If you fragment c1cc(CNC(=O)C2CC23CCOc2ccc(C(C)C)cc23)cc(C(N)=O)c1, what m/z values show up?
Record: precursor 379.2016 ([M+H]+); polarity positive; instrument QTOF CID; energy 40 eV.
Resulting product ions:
m/z 91.055[141](C7H7+) 106.065[84](C7H8N+) 119.050[999](C8H7O+) 134.060[766](C8H8NO+) 147.081[192](C10H11O+) 157.065[242](C11H9O+) 159.081[331](C11H11O+) 171.081[152](C12H11O+) 184.089[86](C13H12O+) 185.060[117](C12H9O2+) 185.096[212](C13H13O+) 186.067[114](C12H10O2+) 187.076[545](C12H11O2+) 199.076[132](C13H11O2+) 199.112[498](C14H15O+) 201.126[99](C14H17O+) 209.097[104](C15H13O+) 227.107[417](C15H15O2+) 320.129[176](C20H18NO3+) 362.175[231](C23H24NO3+).
CCS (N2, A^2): 189.8
